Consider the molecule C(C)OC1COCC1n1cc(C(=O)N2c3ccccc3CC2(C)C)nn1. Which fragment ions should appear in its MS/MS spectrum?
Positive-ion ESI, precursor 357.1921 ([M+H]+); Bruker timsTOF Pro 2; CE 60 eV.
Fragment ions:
171.093 / 57
154.066 / 55
144.081 / 70
132.075 / 60
131.074 / 56
130.066 / 100
118.066 / 71
117.058 / 59
Ion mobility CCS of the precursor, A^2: 186.7
